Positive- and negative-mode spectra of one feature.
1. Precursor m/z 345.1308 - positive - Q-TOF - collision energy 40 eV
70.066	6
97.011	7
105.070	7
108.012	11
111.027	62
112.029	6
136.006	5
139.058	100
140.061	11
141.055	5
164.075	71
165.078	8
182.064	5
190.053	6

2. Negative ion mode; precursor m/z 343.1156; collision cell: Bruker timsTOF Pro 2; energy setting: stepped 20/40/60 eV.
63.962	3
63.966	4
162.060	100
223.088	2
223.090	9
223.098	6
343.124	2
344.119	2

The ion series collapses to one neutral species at 344.1235 from 345.1308 as [M+H]+, 344.1229 from 343.1156 as [M-H]-.
{"formula": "C15H24N2O3S2", "fragments": "from the [M-H]- precursor, 223.090 C11H15N2OS-, 162.060 C6H12NO2S-", "smiles": "Cc1ccc(CC(C)NC(=O)N2CCS(=O)(=O)C(C)C2C)s1"}
